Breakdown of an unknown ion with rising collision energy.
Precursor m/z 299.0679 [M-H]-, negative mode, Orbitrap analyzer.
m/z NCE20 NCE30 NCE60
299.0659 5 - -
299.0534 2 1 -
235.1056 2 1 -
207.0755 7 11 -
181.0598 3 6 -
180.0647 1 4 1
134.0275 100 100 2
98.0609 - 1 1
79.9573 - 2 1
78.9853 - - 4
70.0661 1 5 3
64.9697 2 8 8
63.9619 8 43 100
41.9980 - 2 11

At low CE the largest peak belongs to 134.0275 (C4H8NO2S-); by high CE, 63.9619 (O2S-) is largest.
1. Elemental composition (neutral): C10H15F3N2O3S
2. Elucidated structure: O=C(NCC1(C(F)(F)F)CC1)N1CCS(=O)(=O)CC1
